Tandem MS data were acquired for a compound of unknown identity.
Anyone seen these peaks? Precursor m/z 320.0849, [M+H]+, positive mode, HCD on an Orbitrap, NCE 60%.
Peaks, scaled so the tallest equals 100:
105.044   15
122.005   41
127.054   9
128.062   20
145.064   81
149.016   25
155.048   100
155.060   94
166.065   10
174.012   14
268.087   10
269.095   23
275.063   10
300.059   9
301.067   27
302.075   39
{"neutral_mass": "319.0779", "precursor_ion": "C18H14N3OS+", "fragments": "302.075 C18H12N3S+; 301.067 C18H11N3S+; 155.048 C11H7O+", "neutral_losses": "H2O (water) to 302.075", "formula": "C18H13N3OS", "rdbe": "14", "groups": "amide, benzene ring", "smiles": "Cc1ccc2nsnc2c1NC(=O)c1cccc2ccccc12"}
